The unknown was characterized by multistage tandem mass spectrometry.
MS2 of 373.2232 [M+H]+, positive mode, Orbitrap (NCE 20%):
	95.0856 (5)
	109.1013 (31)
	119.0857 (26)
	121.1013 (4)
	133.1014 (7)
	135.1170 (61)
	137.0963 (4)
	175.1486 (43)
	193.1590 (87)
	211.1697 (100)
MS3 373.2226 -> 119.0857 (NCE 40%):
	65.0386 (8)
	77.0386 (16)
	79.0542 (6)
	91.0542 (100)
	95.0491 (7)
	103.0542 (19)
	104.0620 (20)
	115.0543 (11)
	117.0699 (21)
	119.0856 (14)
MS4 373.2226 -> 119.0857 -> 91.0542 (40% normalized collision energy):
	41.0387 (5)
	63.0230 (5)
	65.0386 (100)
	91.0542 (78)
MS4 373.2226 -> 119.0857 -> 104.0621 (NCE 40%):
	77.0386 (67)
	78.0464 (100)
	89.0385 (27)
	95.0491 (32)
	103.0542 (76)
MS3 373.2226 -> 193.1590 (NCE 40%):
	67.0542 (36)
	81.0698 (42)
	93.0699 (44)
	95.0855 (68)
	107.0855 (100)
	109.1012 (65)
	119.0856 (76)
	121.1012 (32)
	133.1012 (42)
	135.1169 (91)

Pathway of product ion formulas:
C19H33O7+ -(C10H22O7)-> C9H11+ -(C2H4)-> C7H7+
C19H33O7+ -(C10H22O7)-> C9H11+ -(CH3)-> C8H8+
C19H33O7+ -(C6H12O6)-> C13H21O+
- Proposed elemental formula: C19H32O7
- Deduced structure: CC1=CC(=O)CC(C)(C)C1CCC(C)OC1OC(CO)C(O)C(O)C1O
- Exam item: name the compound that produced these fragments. 3,5,5-Trimethyl-4-[3-(beta-D-glucopyranosyloxy)butyl]-2-cyclohexene-1-one
